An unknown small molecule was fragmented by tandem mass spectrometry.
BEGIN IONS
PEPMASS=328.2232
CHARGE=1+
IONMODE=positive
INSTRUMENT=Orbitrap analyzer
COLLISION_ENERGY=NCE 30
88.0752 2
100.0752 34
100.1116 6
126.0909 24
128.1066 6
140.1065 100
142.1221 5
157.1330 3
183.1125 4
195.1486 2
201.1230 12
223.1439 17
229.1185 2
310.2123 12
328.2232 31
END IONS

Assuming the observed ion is [M+H]+, M is 328.2232 - 1.0073 = 327.2159 Da.
Got 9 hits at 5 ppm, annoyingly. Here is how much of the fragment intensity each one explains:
C16H29N3O4 +0.4 ppm, 100%
C14H31F2N3OS +1.0 ppm, 35%
C9H29N9O2S -1.7 ppm, 43%
C10H30N7O3P +3.5 ppm, 33%
The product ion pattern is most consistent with C16H29N3O4 (mass error +0.4 ppm, RDBE 4).
Observed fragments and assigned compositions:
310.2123 C16H28N3O3+, loss of water (H2O)
223.1439 C12H19N2O2+, loss of C4H11NO2
201.1230 C9H17N2O3+, loss of C7H13NO
140.1065 C8H14NO+, loss of C8H16N2O3
126.0909 C7H12NO+, loss of C9H18N2O3
100.1116 C6H14N+, loss of C10H16N2O4
100.0752 C5H10NO+, loss of C11H20N2O3; methylene-morpholinium
Fragment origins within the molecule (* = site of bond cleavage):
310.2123 *C(C)(CNC(=O)C(=O)N1CCC(C)CC1)CN1CCOCC1
223.1439 *CC(*)(C)CNC(=O)C(=O)N1CCC(C)CC1
201.1230 *C(=O)NCC(C)(O)CN1CCOCC1
140.1065 *CC(*)(C)CN1CCOCC1
The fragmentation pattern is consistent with C1(C)CCN(C(=O)C(=O)NCC(C)(O)CN2CCOCC2)CC1, formula C16H29N3O4.
Any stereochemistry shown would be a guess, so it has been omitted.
